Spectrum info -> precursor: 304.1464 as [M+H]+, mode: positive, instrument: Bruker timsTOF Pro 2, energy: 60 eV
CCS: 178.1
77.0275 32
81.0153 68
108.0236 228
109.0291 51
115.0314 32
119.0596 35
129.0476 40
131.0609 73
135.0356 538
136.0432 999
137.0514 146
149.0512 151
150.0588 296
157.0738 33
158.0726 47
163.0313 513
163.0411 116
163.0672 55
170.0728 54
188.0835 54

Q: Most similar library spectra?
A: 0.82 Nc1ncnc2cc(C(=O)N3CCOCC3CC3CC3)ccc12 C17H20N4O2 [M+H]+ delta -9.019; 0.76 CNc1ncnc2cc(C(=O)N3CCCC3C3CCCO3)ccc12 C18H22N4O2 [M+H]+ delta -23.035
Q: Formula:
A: C16H18FN3O2
Q: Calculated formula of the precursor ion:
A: C16H19FN3O2+
Q: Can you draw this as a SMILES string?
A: CC1(C2CC2)COCCN1C(=O)c1ccc2[nH]cnc2c1F
